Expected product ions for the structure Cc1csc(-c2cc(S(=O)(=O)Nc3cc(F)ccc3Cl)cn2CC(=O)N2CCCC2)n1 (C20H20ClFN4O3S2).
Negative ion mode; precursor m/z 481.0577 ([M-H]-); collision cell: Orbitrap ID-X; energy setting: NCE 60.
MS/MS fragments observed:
	[381.9882 18]
	[274.1009 37]
	[269.0417 48]
	[203.0275 33]
	[191.0275 32]
	[175.0326 39]
	[144.0013 100]
	[142.9935 79]
